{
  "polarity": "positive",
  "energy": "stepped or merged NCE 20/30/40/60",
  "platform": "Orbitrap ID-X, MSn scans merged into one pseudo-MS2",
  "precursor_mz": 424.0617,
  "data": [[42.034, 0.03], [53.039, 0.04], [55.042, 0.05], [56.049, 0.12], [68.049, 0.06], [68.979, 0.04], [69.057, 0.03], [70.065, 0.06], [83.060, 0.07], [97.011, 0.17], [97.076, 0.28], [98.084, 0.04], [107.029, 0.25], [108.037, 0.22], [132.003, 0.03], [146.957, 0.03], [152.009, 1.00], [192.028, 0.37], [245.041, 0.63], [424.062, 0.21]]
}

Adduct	[M+H]+
Formula	C18H18FN3O2S3
Precursor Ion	C18H19FN3O2S3+
Fragments	245.041 C9H13N2O2S2+; 192.028 C10H7FNS+; 97.076 C5H9N2+; 83.060 C4H7N2+; 56.049 C3H6N+
Groups	tertiary amine; sulfonamide; benzene ring; piperazine; thiophene; thiazole; aryl fluoride
Smiles	O=S(=O)(c1cccs1)N1CCN(Cc2nc(-c3ccc(F)cc3)cs2)CC1
